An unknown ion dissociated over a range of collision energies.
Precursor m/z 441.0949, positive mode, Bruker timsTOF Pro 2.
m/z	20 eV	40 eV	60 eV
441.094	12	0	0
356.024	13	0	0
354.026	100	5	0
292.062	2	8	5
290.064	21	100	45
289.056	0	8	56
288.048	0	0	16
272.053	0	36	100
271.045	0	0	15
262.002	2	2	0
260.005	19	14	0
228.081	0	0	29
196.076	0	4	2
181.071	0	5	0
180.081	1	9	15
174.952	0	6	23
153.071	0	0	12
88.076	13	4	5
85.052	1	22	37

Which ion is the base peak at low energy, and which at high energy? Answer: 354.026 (C18H12NO3S2+) and 272.053 (C18H10NS+), respectively.
- Adduct: [M+H]+
- Can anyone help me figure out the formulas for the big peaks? 354.026 C18H12NO3S2+; 290.064 C18H12NOS+; 288.048 C18H10NOS+; 272.053 C18H10NS+; 260.005 C9H10NO4S2+; 180.081 C13H10N+; 174.952 C5H3O3S2+; 153.071 C12H9+
- What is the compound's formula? C22H20N2O4S2
- Please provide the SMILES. O=C(Nc1ccc2c(c1)Cc1ccccc1-2)c1sccc1S(=O)(=O)N1CCOCC1
- Substance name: N-(9H-fluoren-2-yl)-3-(morpholine-4-sulfonyl)thiophene-2-carboxamide
